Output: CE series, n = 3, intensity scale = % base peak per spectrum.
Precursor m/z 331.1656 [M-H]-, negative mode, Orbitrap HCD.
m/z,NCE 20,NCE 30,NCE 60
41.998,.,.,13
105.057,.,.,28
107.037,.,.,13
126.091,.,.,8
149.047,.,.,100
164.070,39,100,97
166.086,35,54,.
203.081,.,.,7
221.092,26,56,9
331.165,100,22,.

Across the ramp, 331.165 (C18H23N2O4-) is the base peak at the low end and 149.047 (C8H7NO2-) at the high end.
Key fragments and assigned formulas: 221.092 C11H13N2O3-, 166.086 C9H12NO2-, 164.070 C9H10NO2-, 149.047 C8H7NO2-, 107.037 C6H5NO-, 105.057 C7H7N-, 41.998 CNO-
Anyone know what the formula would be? C18H24N2O4
Report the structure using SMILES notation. COC(=O)c1ccc(NC(=O)CNC(=O)C2CCCCC2)c(C)c1
